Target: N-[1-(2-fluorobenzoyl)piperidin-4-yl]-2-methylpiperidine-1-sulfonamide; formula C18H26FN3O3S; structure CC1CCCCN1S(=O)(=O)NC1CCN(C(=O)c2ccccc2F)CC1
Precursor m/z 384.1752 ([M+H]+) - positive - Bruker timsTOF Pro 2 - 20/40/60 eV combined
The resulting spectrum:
m/z:
95.029; 100.112; 123.025; 206.098; 285.071; 384.175
RA:
0.09; 0.30; 1.00; 0.05; 0.51; 0.05
ann:
C6H4F+; C6H14N+; C7H4FO+; C12H13FNO+; C12H14FN2O3S+; C18H27FN3O3S+
CCS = 184.5
